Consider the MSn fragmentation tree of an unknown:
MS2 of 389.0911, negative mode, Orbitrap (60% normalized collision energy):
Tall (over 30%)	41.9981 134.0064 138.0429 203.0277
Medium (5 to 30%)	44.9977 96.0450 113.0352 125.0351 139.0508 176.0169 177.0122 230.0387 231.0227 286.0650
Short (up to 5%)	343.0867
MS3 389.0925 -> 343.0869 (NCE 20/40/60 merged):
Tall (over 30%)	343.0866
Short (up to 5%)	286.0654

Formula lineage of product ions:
C17H17N4O5S- -(CH2O2)-> C16H15N4O3S-
Q: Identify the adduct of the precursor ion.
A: [M+HCOO]-
Q: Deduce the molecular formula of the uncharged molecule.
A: C16H16N4O3S
Q: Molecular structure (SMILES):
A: CN1C(=O)NC2(CCN(C(=O)c3ccc4ncsc4c3)CC2)C1=O
